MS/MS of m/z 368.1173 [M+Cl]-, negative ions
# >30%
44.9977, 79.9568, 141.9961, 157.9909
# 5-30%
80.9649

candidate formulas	C20H19N3O2 (+0.5 ppm), C15H20ClN7 (+3.1 ppm), C9H22ClF2N7O2 (-3.8 ppm), C19H24ClNO2 (-5.0 ppm); 24 CHNOPSFCl formulas within 5 ppm
formula	C20H19N3O2
groups	amide; benzene ring; pyrimidine
smiles	CC(NC(=O)Cn1cnc(-c2ccccc2)cc1=O)c1ccccc1
instrument	Orbitrap ID-X
collision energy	60% (normalized)
